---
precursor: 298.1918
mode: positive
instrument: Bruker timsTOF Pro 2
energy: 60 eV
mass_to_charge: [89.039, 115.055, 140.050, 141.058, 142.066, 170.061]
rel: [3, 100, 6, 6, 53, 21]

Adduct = [M+H]+
Neutral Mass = 297.1841
Candidate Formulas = C10H25ClFN7 (+0.4 ppm), C18H23N3O (+1.4 ppm), C10H27N5O3S (+3.6 ppm), C8H24FN9S (-4.8 ppm), C11H28N3O4P (+9.4 ppm); 16 CHNOPSFCl formulas within 10 ppm
Formula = C18H23N3O
Fragments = 170.061 C11H8NO+, 142.066 C10H8N+, 141.058 C10H7N+
Smiles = N1(C(=O)c2cccc3ccc(C)nc23)CCCC(CNC)C1
